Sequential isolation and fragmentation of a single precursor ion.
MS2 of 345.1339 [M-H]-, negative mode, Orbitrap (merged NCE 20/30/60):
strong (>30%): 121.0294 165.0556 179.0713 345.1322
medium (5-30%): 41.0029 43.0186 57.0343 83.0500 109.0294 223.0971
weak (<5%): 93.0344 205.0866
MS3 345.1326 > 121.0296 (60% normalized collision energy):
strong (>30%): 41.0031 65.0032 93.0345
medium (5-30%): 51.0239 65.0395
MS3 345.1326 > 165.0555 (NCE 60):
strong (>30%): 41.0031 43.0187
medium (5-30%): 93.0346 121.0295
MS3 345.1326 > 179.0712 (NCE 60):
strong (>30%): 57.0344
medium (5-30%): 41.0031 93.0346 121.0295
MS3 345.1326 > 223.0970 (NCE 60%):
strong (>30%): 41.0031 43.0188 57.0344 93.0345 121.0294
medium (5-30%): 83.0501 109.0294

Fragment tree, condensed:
C19H21O6- -(C12H16O4)-> C7H5O2-
C19H21O6- -(C10H12O3)-> C9H9O3-
C19H21O6- -(C9H10O3)-> C10H11O3-
C19H21O6- -(C7H6O2)-> C12H15O4-
What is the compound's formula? C19H22O6. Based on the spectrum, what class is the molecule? Linear diarylheptanoids. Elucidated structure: O=C(CCc1ccc(O)c(O)c1)CCC(O)Cc1ccc(O)c(O)c1.
